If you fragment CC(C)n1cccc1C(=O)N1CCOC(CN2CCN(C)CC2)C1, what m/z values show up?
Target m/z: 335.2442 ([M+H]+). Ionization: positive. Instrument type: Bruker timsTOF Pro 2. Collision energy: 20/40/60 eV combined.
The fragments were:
66.0338(4%)
94.0288(72%)
113.1077(3%)
136.0762(87%)
226.1553(6%)
235.1441(3%)
335.2447(100%)
Collision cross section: 174.7
